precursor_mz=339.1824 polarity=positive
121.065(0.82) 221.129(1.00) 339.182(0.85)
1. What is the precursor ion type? [M+H]+
2. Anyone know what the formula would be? C19H22N4O2
3. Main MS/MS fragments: 221.129 C12H17N2O2+; 121.065 C8H9O+
4. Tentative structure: COc1ccc(CNC(=O)NCCCn2cnc3ccccc32)cc1
5. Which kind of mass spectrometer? Bruker timsTOF Pro 2
6. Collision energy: 20 eV
7. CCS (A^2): 175.0
